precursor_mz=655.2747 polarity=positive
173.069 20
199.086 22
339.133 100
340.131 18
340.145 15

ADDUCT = [2M+Na]+
NEUTRAL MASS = 316.1423
FORMULA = C17H20N2O4
PRECURSOR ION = C34H40N4NaO8+
FRAGMENTS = 199.086 C12H11N2O+
SMILES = O=C1CC(Cc2ccc(C(=O)N3CCCC3CO)cc2)C(=O)N1
INSTRUMENT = Bruker timsTOF Pro 2
COLLISION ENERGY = 60 eV
CCS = 241.6
